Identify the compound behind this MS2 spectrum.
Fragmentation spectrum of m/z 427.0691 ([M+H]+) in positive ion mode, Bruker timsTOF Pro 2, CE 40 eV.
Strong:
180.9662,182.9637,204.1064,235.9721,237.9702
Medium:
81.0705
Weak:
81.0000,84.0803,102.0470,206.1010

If [M+H]+ is correct, the neutral compound is 427.0691 - 1.0073 = 426.0618 Da.
The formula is C18H23BrN2O3S (+1.3 ppm, RDBE 8).
Peak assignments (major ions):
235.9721 C10H7BrNO+, loss of C8H17NO2S
204.1064 C9H18NO2S+, loss of C9H6BrNO
81.0705 C6H9+, loss of C12H15BrN2O3S
Fragmentation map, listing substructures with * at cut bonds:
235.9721 *Cc1ncc(-c2cccc(Br)c2)o1
204.1064 *CN(C)C1CCCCC1S(C)(=O)=O
81.0705 *C1CCCCC1*
Compound: N-{[5-(3-bromophenyl)-1,3-oxazol-2-yl]methyl}-2-methanesulfonyl-N-methylcyclohexan-1-amine. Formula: C18H23BrN2O3S. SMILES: CN(Cc1ncc(-c2cccc(Br)c2)o1)C1CCCCC1S(C)(=O)=O.
The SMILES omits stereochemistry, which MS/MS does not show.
